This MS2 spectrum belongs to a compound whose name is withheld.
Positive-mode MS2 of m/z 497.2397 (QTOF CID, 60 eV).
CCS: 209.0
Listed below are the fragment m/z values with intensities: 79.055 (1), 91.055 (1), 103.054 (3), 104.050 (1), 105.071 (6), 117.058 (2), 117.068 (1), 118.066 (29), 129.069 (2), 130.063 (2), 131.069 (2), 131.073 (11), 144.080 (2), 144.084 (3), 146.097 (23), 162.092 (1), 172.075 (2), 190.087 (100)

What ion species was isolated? [2M+H]+. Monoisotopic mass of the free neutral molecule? 248.1161. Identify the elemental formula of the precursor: C26H33N4O6+. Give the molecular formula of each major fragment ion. 190.087 C11H12NO2+; 146.097 C10H12N+; 118.066 C8H8N+. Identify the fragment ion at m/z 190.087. C11H12NO2+. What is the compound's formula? C13H16N2O3. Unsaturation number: 7. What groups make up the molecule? amide; carbamate; benzene ring. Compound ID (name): N-{1-[3-(2-oxo-1,3-oxazolidin-3-yl)phenyl]ethyl}acetamide. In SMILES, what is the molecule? CC(=O)NC(C)c1cccc(N2CCOC2=O)c1.
